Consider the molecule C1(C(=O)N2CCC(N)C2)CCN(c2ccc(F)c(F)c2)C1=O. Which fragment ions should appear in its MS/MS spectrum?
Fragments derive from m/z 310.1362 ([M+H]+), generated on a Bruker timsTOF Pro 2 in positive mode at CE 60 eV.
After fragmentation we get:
high [over 30%]:
140.031 [C7H4F2N+] 113.021 [C6H3F2+] 153.039 [C8H5F2N+]
mid [5 to 30%]:
168.063 [C9H8F2N+] 148.057 141.029 224.053 [C11H8F2NO2+] 196.057 [C10H8F2NO+] 142.047 [C7H6F2N+] 127.036 [C7H5F2+] 70.066 [C4H8N+] 101.038 87.092 [C4H11N2+] 121.045 [C8H6F+] 95.061 [C5H7N2+] 156.025 [C7H4F2NO+]
CCS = 173.5
